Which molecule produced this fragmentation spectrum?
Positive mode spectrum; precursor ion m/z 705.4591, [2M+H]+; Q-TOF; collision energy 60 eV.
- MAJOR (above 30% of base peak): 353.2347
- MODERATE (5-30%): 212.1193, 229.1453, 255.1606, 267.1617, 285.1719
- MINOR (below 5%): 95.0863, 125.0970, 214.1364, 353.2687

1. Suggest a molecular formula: C21H28N4O
2. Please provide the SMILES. c1ccc(Cc2nnc3n2CC(NC2CCOC4(CCC4)C2)CC3)cc1
3. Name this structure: 3-benzyl-N-{5-oxaspiro[3.5]nonan-8-yl}-5H,6H,7H,8H-[1,2,4]triazolo[4,3-a]pyridin-6-amine
